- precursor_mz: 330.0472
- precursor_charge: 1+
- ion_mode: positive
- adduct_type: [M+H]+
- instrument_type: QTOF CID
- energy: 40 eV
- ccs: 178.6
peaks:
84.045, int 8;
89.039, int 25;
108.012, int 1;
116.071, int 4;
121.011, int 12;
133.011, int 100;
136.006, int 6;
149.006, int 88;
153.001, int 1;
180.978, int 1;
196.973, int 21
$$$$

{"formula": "C13H15NO5S2", "fragments": "196.973 C8H5O2S2+, 136.006 C3H6NO3S+, 133.011 C8H5S+, 116.071 C5H10NO2+, 84.045 C4H6NO+", "smiles": "COC(=O)C(C)(CO)NS(=O)(=O)c1csc2ccccc12"}
